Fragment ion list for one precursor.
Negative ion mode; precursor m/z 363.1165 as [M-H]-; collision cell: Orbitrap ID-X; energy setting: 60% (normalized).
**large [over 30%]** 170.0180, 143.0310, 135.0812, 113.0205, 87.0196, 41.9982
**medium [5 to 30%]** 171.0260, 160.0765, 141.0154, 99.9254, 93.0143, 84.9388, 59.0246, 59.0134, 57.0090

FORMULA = C18H18F2N2O4
SMILES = CCc1c(C(=O)NNC(=O)C(O)c2cc(F)cc(F)c2)ccc(O)c1C
